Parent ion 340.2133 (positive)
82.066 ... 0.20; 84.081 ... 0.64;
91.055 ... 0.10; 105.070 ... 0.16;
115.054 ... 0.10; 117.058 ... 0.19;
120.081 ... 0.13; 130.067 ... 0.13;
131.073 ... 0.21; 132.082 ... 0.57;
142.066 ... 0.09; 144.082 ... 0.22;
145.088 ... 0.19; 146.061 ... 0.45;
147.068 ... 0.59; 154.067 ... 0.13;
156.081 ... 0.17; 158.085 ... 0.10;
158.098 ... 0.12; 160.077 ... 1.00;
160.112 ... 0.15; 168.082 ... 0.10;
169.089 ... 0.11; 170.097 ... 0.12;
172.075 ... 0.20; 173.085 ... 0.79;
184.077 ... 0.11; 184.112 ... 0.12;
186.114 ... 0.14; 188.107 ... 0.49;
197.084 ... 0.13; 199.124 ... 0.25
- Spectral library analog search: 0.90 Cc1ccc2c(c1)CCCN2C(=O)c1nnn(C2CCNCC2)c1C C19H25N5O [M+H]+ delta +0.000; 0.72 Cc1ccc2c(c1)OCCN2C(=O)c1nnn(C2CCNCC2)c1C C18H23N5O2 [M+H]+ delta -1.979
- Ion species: [M+H]+
- What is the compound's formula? C19H25N5O
- Determine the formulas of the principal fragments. 172.075 C11H10NO+; 160.077 C10H10NO+; 147.068 C7H7N4+; 146.061 C9H8NO+; 144.082 C10H10N+; 132.082 C9H10N+; 131.073 C9H9N+; 84.081 C5H10N+
- Diagnostic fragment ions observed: 84.081 = tetrahydropyridinium (piperidine type)
- Structure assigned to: 7-methyl-1-[5-methyl-1-(piperidin-4-yl)-1H-1,2,3-triazole-4-carbonyl]-1,2,3,4-tetrahydroquinoline
- Resolved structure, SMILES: Cc1ccc2c(c1)N(C(=O)c1nnn(C3CCNCC3)c1C)CCC2
- Which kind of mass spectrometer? Bruker timsTOF Pro 2
- CE: 60 eV
- Collision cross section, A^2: 183.6
